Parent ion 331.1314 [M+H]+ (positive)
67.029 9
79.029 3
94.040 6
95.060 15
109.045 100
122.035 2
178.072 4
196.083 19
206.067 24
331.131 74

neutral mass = 330.1241
formula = C15H15FN6O2
precursor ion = C15H16FN6O2+
fragments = 206.067 C8H8N5O2+; 178.072 C7H8N5O+; 109.045 C7H6F+
smiles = CCn1nnc2c(=O)n(CC(=O)NCc3ccc(F)cc3)cnc21
instrument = Orbitrap ID-X
collision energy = NCE 20/30/60 merged
